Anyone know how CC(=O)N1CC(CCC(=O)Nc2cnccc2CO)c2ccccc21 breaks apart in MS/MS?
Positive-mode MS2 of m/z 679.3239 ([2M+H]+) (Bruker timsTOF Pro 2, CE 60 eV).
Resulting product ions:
{"mass_to_charge": [130.065, 340.165, 125.071, 172.076, 174.091, 107.060, 322.156],
 "intensity": [100, 98, 60, 58, 36, 17, 13]}
